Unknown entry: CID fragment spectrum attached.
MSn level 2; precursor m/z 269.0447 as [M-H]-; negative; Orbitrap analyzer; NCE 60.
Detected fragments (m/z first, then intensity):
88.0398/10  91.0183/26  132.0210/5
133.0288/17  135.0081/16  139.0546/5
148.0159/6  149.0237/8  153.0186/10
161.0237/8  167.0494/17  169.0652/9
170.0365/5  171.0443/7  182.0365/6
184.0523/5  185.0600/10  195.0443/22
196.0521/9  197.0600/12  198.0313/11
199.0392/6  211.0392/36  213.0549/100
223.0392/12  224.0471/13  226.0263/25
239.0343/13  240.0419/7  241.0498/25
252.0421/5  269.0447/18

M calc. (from [M-H]-): 269.0447 + 1.0073 = 270.0520 Da
Accurate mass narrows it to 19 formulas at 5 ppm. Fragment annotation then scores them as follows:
C13H12F2O2S -2.3 ppm, 93%
C15H10O5 -3.1 ppm, 98%
C7H12ClFN4O4 -4.2 ppm, 83%
The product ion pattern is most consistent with C15H10O5 (mass error -3.1 ppm, RDBE 11).
Major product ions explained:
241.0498 C14H9O4-, loss of carbon monoxide (CO)
224.0471 C14H8O3-, loss of CHO2
223.0392 C14H7O3-, loss of CH2O2
133.0288 C8H5O2-, loss of C7H4O3
91.0183 C6H3O-, loss of C9H6O4
Compound: 3',4',7-Trihydroxyisoflavone. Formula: C15H10O5. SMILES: c12cc(O)ccc1c(=O)c(-c1ccc(O)c(O)c1)co2.
Classification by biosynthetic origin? Shikimates and Phenylpropanoids > Isoflavonoids
